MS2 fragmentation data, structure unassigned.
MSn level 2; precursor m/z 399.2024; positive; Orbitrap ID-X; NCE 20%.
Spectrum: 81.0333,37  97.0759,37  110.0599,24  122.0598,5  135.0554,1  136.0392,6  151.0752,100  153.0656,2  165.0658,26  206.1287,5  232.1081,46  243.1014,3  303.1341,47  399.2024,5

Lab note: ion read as [M+H]+, so M = 399.2024 - 1.0073 = 398.1951 Da.
44 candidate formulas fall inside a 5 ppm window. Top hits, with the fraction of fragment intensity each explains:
C21H26N4O4 -0.7 ppm, 100%
C16H27ClN8O2 +1.4 ppm, 100%
C15H27N8O3P +1.9 ppm, 100%
Tied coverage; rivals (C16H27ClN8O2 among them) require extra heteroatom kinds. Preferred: C21H26N4O4, -0.7 ppm, RDBE 11.
Top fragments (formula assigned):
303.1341 C16H19N2O4+, loss of C5H8N2
232.1081 C12H14N3O2+, loss of C9H13NO2
165.0658 C8H9N2O2+, loss of C13H18N2O2
151.0752 C9H11O2+, loss of C12H16N4O2
110.0599 C6H8NO+, loss of C15H19N3O3
97.0759 C5H9N2+, loss of C16H18N2O4
81.0333 C5H5O+, loss of C16H22N4O3
Suggested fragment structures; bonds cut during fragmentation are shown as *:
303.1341 *C(CNC(=O)NCc1ccc(OC)c(OC)c1)c1ccco1
232.1081 *C(=O)NCC(c1ccco1)n1nc(C)cc1C
165.0658 *CNC(=O)NCC(*)c1ccco1
151.0752 *Cc1ccc(OC)c(OC)c1
Answer: C21H26N4O4, c1(OC)ccc(CNC(=O)NCC(c2ccco2)n2nc(C)cc2C)cc1OC
The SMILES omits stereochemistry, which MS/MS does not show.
